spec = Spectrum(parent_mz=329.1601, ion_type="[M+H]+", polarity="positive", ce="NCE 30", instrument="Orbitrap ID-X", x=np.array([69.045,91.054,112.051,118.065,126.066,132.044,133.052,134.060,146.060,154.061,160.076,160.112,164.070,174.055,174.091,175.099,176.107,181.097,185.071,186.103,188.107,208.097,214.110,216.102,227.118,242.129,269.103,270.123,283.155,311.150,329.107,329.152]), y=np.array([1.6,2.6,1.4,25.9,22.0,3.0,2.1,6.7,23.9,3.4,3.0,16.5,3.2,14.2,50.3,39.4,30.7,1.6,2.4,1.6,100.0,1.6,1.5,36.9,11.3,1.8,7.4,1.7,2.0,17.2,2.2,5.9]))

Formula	C17H20N4O3
Groups	amide, benzene ring, indole
Smiles	Cc1noc(CNC(=O)COc2cccc3c2ccn3C(C)C)n1
